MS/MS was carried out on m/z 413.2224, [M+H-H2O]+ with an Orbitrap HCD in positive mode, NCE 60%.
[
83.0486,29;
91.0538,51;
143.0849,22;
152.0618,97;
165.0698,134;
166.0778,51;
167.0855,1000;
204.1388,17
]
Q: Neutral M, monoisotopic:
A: 430.2256
Q: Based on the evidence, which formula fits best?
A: C27H30N2O3
Q: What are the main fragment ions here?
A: 167.0855 C13H11+; 165.0698 C13H9+; 152.0618 C12H8+
Q: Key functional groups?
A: alcohol; urea; benzene ring
Q: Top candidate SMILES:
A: O=C(NCC(O)(c1ccccc1)C1CCOCC1)NC(c1ccccc1)c1ccccc1
